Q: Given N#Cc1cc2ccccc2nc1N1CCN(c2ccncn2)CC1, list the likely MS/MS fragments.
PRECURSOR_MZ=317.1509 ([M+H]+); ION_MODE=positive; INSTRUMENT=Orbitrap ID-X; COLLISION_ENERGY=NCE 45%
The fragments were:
strong (>30%): 95.0601 122.0710 222.1026
medium (5-30%): 196.0868 223.0980 317.1510
weak (<5%): 70.0649 148.0868
